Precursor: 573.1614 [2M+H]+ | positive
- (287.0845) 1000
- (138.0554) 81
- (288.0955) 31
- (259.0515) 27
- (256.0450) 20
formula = C15H14N2O2S
precursor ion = C30H29N4O4S2+
smiles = Cn1cc(C(=O)N2CCSc3ccccc32)ccc1=O
name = 5-(3,4-dihydro-2H-1,4-benzothiazine-4-carbonyl)-1-methyl-1,2-dihydropyridin-2-one
instrument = Bruker timsTOF Pro 2
collision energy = stepped 20/40/60 eV
ccs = 250.3
